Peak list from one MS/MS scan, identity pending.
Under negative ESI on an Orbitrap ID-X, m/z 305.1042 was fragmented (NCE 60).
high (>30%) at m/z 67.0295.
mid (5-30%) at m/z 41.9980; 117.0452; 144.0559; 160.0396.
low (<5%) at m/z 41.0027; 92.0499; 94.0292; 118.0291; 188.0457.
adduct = [M-H]-
formula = C17H14N4O2
smiles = C(C)(=O)c1cccc(NC(=O)c2ccc(-n3cccn3)nc2)c1
name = N-(3-acetylphenyl)-6-(1H-pyrazol-1-yl)nicotinamide
